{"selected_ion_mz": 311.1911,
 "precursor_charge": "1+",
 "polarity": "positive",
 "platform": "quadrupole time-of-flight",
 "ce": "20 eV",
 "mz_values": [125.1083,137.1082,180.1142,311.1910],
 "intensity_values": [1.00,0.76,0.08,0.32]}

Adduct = [M+H]+
Formula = C15H26N4OS
Precursor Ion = C15H27N4OS+
Groups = urea; thioether; pyrazole
Smiles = CCn1nc(C)c(CNC(=O)NC2CCC(SC)C2)c1C
Name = 3-[(1-ethyl-3,5-dimethyl-1H-pyrazol-4-yl)methyl]-1-[3-(methylsulfanyl)cyclopentyl]urea
